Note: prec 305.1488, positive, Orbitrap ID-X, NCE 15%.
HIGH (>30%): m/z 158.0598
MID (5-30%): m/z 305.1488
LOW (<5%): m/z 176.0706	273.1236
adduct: [M+H]+
formula: C16H20N2O4
smiles: c1cn(C)c2cccc(C(=O)NC(C)(COC)CC(=O)O)c12
